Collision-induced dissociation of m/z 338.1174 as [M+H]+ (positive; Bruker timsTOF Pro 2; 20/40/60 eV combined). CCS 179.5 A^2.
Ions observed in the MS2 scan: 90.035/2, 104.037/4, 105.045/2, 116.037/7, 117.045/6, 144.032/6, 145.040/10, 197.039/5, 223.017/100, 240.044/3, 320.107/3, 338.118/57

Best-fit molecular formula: C15H19N3O4S. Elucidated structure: CS(=O)(=O)c1nc(C(=O)NCC2CCCCO2)c2ccccn12. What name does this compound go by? 3-methanesulfonyl-N-[(oxan-2-yl)methyl]imidazo[1,5-a]pyridine-1-carboxamide.
